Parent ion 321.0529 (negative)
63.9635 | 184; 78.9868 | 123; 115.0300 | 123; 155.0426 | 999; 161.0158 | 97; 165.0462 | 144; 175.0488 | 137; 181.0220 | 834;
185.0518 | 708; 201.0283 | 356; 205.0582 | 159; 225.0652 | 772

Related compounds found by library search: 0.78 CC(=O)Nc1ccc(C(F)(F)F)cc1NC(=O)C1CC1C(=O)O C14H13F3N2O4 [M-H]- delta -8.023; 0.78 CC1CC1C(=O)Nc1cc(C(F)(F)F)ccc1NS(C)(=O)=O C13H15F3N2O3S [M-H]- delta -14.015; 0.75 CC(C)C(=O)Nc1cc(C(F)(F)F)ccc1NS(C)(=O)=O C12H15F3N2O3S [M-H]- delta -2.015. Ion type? [M-H]-. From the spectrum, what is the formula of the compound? C12H13F3N2O3S. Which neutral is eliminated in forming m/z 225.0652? CH4O3S. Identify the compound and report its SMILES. CS(=O)(=O)Nc1ccc(C(F)(F)F)cc1NC(=O)C1CC1. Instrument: Bruker timsTOF Pro 2. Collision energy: 60 eV. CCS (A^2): 170.0.
